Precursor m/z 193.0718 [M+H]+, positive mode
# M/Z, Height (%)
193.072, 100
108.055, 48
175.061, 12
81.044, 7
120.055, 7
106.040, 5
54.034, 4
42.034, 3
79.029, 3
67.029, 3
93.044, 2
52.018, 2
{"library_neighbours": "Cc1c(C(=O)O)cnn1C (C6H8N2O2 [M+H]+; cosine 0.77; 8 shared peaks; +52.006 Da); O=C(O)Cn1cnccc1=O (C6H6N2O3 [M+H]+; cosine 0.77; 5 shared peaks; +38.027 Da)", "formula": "C8H8N4O2", "precursor_ion": "C8H9N4O2+", "fragments": "175.061 C8H7N4O+, 81.044 C4H5N2+, 79.029 C4H3N2+", "smiles": "Cn1ccc(-n2cnc(C(=O)O)c2)n1", "instrument": "Orbitrap ID-X", "collision_energy": "stepped or merged NCE 20/60"}
